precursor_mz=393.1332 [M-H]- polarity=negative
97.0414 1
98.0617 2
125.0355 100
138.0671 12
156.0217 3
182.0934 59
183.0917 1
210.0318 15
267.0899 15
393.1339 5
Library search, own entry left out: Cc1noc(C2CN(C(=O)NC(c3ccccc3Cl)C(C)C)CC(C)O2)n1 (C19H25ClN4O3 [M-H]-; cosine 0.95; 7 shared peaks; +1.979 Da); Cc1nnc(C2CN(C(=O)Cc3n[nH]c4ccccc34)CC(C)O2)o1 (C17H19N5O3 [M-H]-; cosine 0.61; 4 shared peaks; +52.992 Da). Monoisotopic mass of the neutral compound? 394.1408. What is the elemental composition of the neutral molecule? C18H23ClN4O4. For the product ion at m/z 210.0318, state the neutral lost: C8H13N3O2. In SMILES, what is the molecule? CCOc1cc(Cl)ccc1CNC(=O)N1CC(C)OC(c2nc(C)no2)C1. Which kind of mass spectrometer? Bruker timsTOF Pro 2. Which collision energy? 20 eV. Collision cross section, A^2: 199.4.
